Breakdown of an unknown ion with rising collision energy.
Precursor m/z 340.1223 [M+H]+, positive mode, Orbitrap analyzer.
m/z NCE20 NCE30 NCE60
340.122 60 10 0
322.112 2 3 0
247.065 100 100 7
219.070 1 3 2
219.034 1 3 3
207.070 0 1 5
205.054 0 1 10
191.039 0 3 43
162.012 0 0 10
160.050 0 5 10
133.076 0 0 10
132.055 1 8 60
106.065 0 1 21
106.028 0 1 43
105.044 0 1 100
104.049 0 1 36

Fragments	247.065 C11H11N4OS+, 191.039 C8H7N4S+, 162.012 C7H4N3S+, 106.065 C7H8N+, 104.049 C7H6N+
Formula	C17H17N5OS
Smiles	CCn1c(SCC(=O)Nc2ccccc2)nnc1-c1cccnc1
